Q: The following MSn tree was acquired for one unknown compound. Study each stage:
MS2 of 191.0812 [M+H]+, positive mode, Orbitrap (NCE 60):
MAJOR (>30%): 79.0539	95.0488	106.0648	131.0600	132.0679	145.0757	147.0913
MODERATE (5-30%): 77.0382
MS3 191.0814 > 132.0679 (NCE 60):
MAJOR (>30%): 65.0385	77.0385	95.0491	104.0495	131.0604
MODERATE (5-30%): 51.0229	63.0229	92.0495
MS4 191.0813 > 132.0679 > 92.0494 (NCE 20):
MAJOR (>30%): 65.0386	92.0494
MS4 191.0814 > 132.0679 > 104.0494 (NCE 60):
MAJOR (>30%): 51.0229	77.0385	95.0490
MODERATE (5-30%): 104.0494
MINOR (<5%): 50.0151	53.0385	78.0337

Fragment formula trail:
C10H11N2O2+ -(C2H3O2)-> C8H8N2+ -(C2H2N)-> C6H6N+
C10H11N2O2+ -(C2H3O2)-> C8H8N2+ -(CH2N)-> C7H6N+
Question: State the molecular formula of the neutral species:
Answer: C10H10N2O2
Question: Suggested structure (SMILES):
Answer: c1c(C(=O)O)ccc2c1nc(C)n2C
